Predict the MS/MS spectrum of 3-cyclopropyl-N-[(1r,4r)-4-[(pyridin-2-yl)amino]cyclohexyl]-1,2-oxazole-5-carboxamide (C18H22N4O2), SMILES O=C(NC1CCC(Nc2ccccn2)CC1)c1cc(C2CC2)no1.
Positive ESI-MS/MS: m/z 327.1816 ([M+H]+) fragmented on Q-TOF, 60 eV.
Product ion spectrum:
66.033:59[C4H4N+] 77.038:64[C6H5+] 78.033:514[C5H4N+] 79.054:342[C6H7+] 80.049:74[C5H6N+] 81.070:356[C6H9+] 94.029:441[C5H4NO+] 95.060:538[C5H7N2+] 108.045:59[C6H6NO+] 119.061:385[C7H7N2+] 122.024:999[C6H4NO2+] 136.040:51[C7H6NO2+]
CCS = 187.1
